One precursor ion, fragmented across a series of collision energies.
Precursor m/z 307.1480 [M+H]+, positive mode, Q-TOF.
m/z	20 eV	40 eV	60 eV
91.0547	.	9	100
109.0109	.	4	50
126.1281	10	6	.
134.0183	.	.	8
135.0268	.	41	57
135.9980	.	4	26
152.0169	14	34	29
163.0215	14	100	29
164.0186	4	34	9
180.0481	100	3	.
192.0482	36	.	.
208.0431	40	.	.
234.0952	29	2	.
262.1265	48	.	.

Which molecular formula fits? C16H22N2O2S
Putative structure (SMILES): CC(Sc1ccccc1C(=O)NCCC1(C)CC1)C(N)=O
